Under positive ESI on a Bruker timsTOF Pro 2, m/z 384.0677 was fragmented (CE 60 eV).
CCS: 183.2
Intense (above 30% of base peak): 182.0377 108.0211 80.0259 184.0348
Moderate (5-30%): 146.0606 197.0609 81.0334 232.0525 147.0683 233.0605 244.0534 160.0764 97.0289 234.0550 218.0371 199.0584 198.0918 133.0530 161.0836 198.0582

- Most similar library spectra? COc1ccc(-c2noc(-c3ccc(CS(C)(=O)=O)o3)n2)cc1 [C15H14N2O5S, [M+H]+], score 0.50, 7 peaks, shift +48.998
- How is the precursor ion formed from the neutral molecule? [M+H]+
- Formula: C17H18ClNO5S
- Label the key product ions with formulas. 244.0534 C14H11ClNO+; 232.0525 C13H11ClNO+; 182.0377 C9H9ClNO+; 160.0764 C10H10NO+; 147.0683 C9H9NO+; 146.0606 C9H8NO+; 97.0289 C5H5O2+; 81.0334 C5H5O+
- SMILES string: c1(CS(C)(=O)=O)ccc(C(=O)N2CCCc3c(Cl)ccc(OC)c32)o1
